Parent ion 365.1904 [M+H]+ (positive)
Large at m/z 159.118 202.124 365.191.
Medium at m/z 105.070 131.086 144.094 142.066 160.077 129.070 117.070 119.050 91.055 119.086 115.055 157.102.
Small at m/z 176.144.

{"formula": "C19H28N2O3S", "precursor_ion": "C19H29N2O3S+", "diagnostic_ions": "91.055 = benzyl/tropylium", "smiles": "C1CCCS(=O)(=O)C1CNC(=O)N1CC(c2ccc(C)cc2)CC1C", "instrument": "Bruker timsTOF Pro 2", "collision_energy": "20/40/60 eV combined", "ccs": "191.3"}
